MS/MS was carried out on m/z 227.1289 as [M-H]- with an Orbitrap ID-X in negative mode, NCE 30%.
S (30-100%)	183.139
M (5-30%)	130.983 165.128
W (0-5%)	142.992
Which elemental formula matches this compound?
C12H20O4
What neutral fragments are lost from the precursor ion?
CO2 (carbon dioxide) to 183.139
Structural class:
Fatty Acyls / Fatty acids and conjugates
NP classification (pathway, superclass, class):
Fatty acids > Fatty Acids and Conjugates
Report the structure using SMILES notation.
O=C(O)C=CCCCCCCCCC(=O)O
Common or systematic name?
Traumatic acid
Source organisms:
Meehania urticifolia
